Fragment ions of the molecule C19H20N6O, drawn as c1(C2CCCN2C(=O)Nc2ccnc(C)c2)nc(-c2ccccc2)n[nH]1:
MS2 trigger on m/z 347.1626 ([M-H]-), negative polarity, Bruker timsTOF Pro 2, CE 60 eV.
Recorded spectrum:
169.0520:100 185.0837:66 213.1148:49 158.0725:19 211.0989:9 157.0651:4 183.0800:4 144.0564:4 184.0880:4 141.0456:3 170.0717:2
